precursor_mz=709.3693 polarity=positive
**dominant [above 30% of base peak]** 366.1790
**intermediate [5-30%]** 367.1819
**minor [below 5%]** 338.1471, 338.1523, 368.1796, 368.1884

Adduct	[2M+Na]+
Formula	C19H25N3O3
Smiles	CCOC(=O)C1(C(C)C)CCN(C(=O)Cc2cn3ccccc3n2)C1
Instrument	Bruker timsTOF Pro 2
Collision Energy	60 eV
Ccs	255.3
